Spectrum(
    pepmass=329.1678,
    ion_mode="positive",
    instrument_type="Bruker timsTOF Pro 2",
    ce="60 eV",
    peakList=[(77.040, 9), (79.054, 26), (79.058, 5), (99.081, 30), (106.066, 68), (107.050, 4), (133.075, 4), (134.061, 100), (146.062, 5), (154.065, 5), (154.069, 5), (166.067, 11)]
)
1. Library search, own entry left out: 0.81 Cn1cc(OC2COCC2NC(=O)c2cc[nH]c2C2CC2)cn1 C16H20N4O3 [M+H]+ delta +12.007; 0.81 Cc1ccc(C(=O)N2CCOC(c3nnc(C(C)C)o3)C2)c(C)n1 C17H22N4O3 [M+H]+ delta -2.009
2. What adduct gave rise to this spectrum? [M+H]+
3. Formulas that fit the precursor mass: C11H20N8O4 (-0.7 ppm), C16H22F2N2O3 (+2.1 ppm), C21H25ClO (+3.4 ppm); 41 CHNOPSFCl formulas within 10 ppm
4. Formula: C16H22F2N2O3
5. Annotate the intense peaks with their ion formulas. 133.075 C8H9N2+, 107.050 C7H7O+, 106.066 C7H8N+, 99.081 C6H11O+, 79.054 C6H7+
6. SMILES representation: Cc1cccc(OC(F)F)c1NC(=O)CNC(=O)CC(C)(C)C
